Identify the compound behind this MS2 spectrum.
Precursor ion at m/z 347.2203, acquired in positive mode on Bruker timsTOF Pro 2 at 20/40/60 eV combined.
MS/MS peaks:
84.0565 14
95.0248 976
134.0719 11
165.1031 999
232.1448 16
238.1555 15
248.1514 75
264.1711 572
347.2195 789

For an [M+H]+ ion, the uncharged species has mass 347.2203 - 1.0073 = 346.2130 Da.
Accurate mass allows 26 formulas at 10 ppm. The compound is C17H26N6O2 (+3.8 ppm, 8 rings plus double bonds).
Explained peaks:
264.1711 C14H22N3O2+, loss of C3H5N3
165.1031 C9H13N2O+, loss of C8H14N4O
95.0248 C4H3N2O+, loss of C13H24N4O
In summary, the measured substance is CCC(CC)n1ccc(C(=O)N2CC(OC)CC2c2nncn2C)n1, of composition C17H26N6O2.
